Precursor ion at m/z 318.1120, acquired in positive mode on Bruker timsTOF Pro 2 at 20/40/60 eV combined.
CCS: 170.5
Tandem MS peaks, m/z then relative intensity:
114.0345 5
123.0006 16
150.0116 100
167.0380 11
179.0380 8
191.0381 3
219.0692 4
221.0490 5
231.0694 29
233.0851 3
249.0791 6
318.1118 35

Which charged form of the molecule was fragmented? [M+H]+
Chemical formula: C15H16ClN5O
Deduced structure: N#Cc1cc(Cl)ccc1CN1CCC(O)(Cn2ccnn2)C1
